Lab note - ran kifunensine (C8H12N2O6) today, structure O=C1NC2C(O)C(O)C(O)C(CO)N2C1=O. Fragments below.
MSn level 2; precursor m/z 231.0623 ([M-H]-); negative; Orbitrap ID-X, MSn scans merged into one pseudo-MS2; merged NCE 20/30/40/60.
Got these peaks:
**above 30% of base peak** 231.062,213.051,165.030,153.030,137.035,111.020,41.998
